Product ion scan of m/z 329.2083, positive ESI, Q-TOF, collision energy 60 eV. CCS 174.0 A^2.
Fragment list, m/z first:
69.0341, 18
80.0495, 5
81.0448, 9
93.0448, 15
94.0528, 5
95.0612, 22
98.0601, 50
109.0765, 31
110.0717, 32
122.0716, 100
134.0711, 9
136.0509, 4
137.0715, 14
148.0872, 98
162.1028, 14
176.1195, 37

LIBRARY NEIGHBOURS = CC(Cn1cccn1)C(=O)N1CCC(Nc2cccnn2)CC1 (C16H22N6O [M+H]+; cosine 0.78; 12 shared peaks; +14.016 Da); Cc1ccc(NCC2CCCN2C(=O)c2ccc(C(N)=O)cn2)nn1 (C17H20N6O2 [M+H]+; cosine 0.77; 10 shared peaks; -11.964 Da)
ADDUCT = [M+H]+
NEUTRAL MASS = 328.2012
CANDIDATE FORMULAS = C17H24N6O (-0.4 ppm), C14H25FN6O2 (-3.9 ppm), C15H31F2O3P (+9.6 ppm); 26 CHNOPSFCl formulas within 10 ppm
FORMULA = C17H24N6O
FRAGMENTS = 148.0872 C8H10N3+; 122.0716 C6H8N3+; 98.0601 C5H8NO+
SMILES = Cc1ccc(NC2CCN(C(=O)CCCn3cccn3)CC2)nn1
